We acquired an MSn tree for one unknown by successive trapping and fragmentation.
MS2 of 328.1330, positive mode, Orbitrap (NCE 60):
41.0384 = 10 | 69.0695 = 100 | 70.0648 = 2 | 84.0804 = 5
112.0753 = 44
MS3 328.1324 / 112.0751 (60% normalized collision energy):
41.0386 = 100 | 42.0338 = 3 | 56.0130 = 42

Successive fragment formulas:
C14H22N3O4S+, minus C8H12N2O3S gives C6H10NO+
Question: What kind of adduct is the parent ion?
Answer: [M+H]+
Question: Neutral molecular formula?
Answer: C14H21N3O4S
Question: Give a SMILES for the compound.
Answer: CN(C)S(=O)(=O)Nc1cccc(OC(=O)N2CCCCC2)c1
